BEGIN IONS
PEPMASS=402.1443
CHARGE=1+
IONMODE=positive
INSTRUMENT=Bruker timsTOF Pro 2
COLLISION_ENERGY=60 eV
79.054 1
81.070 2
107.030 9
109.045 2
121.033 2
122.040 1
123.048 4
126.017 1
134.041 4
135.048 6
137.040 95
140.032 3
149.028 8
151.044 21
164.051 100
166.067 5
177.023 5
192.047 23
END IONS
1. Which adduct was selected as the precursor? [M+H]+
2. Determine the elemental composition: C18H19F4N3O3
3. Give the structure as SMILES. COc1ccc(F)c2[nH]c(C(=O)NCC3CCN(C(=O)C(F)(F)F)CC3)cc12
